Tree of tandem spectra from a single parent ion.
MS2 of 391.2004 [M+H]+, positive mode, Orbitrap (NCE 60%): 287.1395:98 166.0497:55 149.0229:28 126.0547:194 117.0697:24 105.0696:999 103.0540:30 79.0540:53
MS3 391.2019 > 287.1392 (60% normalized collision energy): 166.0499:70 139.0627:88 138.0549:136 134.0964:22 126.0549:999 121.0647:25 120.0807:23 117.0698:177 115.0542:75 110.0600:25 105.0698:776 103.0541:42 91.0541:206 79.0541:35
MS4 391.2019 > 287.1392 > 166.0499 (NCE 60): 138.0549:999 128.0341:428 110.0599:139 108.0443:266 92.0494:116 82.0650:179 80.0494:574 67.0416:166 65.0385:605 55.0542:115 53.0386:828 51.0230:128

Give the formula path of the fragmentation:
C24H27N2O3+ -(C8H8)-> C16H19N2O3+ -(C8H11N)-> C8H8NO3+
formula: C24H26N2O3
smiles: Cc1ccc(COc2cn(CC(=O)NCCc3ccccc3)c(C)cc2=O)cc1
